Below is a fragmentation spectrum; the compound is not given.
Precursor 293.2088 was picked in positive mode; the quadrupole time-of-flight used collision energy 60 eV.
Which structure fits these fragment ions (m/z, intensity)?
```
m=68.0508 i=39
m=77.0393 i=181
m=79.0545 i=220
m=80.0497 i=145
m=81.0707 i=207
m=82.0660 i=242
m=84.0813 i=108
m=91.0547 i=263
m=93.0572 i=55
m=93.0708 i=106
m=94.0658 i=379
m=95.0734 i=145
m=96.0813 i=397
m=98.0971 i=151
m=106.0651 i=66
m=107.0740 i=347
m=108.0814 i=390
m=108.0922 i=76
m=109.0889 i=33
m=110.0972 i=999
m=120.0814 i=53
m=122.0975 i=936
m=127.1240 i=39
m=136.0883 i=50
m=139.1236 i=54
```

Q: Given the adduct [M+H]+, what is the neutral mass? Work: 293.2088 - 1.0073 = 292.2015 Da.
11 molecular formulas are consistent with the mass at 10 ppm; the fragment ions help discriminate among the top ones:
C14H24N6O +1.2 ppm, 99%
C11H25FN6O2 -2.7 ppm, 50%
C12H29N4O2P -4.4 ppm, 50%
C18H28O3 -7.9 ppm, 18%
Note: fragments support C14H24N6O best. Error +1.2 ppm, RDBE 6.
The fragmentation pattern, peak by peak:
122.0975 C8H12N+, loss of C6H13N5O
110.0972 C7H12N+, loss of C7H13N5O
108.0814 C7H10N+, loss of C7H15N5O
96.0813 C6H10N+, loss of C8H15N5O
94.0658 C6H8N+, loss of C8H17N5O
The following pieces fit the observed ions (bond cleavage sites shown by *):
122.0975 *CN1CCC2(CC1)CC2*
110.0972 *C1CC12CCN(*)CC2
108.0814 *C1CC12CCN(*)CC2
Everything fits 2-methyl-N-{6-[(2-methyl-2H-1,2,3,4-tetrazol-5-yl)methyl]-6-azaspiro[2.5]octan-1-yl}propanamide, C14H24N6O, SMILES CC(C)C(=O)NC1CC12CCN(Cc1nnn(C)n1)CC2.
